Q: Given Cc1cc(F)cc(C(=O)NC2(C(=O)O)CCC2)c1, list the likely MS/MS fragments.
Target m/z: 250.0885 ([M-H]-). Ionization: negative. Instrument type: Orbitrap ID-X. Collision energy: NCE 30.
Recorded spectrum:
96.0455 (4) (C5H6NO-)
109.0459 (24) (C7H6F-)
151.0563 (4)
163.0436 (3) (C9H6FNO-)
178.0670 (100) (C10H9FNO-)
206.0981 (14) (C12H13FNO-)
222.0567 (6) (C11H9FNO3-)
250.0878 (9) (C13H13FNO3-)
